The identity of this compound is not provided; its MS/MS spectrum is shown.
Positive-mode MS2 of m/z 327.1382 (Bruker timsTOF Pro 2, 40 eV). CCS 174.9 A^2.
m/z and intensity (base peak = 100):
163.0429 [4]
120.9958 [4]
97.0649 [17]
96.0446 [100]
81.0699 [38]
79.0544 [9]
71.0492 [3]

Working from [M+H]+: M = 327.1382 - 1.0073 = 326.1309 Da.
formula_candidates=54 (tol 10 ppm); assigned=C15H22N2O4S; error=+2.7 ppm; rdbe=6
Main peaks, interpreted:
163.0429 C6H11O3S+, loss of C9H12N2O
120.9958 C3H5O3S+, loss of C12H18N2O
97.0649 C6H9O+, loss of C9H14N2O3S
96.0446 C5H6NO+, loss of C10H17NO3S
81.0699 C6H9+, loss of C9H14N2O4S
79.0544 C6H7+, loss of C9H16N2O4S
71.0492 C4H7O+, loss of C11H16N2O3S
Here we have 3-({1-[2-(oxolan-2-yl)ethanesulfonyl]pyrrolidin-3-yl}oxy)pyridine, C15H22N2O4S, whose SMILES is O=S(=O)(CCC1CCCO1)N1CCC(Oc2cccnc2)C1.
